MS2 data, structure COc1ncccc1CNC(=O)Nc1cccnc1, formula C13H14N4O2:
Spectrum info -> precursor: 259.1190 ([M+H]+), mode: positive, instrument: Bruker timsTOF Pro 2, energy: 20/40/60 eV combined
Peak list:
- s, >30%: 121.0405
- m, 5-30%: 78.0342 / 92.0500 / 95.0611 / 122.0608 / 139.0875 / 259.1193
